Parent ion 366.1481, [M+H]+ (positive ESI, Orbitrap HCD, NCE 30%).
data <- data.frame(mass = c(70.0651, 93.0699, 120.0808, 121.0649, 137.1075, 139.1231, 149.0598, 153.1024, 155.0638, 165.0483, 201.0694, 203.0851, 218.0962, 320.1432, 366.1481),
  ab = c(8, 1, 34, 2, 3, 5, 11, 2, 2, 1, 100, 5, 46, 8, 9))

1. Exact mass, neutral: 365.1409
2. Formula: C17H23N3O4S
3. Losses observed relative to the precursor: CH2O2 (formic acid (or H2O + CO)) to 320.1432
4. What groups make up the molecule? carboxylic acid, sulfonamide, benzene ring, pyrazole
5. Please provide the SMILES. CCc1nn(C)c(CC)c1S(=O)(=O)NC(C(=O)O)c1cccc(C)c1
